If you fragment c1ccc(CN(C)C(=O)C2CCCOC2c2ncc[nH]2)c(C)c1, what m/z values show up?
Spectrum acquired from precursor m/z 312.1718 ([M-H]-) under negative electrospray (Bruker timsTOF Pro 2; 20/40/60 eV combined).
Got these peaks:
119.061 27 C7H7N2-
145.102 43
147.056 205 C8H7N2O-
177.066 47 C9H9N2O2-
178.074 64 C9H10N2O2-
178.098 43 C9H12N3O-
214.123 56 C14H16NO-
282.161 234 C17H20N3O-
312.172 999 C18H22N3O2-
Collision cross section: 176.5
